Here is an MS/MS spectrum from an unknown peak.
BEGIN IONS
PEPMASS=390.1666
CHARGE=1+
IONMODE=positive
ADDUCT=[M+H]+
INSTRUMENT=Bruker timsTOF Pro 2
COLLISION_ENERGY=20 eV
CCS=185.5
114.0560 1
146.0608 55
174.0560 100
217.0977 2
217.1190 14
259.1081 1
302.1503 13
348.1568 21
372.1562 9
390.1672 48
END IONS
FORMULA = C19H23N3O6
SMILES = CC(=O)N(CC(=O)O)CC1CN(C(=O)CN2Cc3ccccc3C2=O)CCO1
NAME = 2-[N-({4-[2-(1-oxo-2,3-dihydro-1H-isoindol-2-yl)acetyl]morpholin-2-yl}methyl)acetamido]acetic acid
